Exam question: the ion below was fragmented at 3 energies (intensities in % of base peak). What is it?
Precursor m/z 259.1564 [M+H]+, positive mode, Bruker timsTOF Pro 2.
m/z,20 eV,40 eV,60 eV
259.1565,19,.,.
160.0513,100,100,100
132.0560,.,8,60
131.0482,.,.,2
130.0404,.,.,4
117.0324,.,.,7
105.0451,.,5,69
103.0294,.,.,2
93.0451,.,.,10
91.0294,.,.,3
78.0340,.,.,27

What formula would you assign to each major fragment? 160.0513 C8H6N3O+; 132.0560 C7H6N3+; 78.0340 C5H4N+
What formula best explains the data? C14H18N4O
Tentative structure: Cc1ccn2ncc(C(=O)N3C(C)CCC3C)c2n1
State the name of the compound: 2,5-dimethyl-1-{5-methylpyrazolo[1,5-a]pyrimidine-3-carbonyl}pyrrolidine
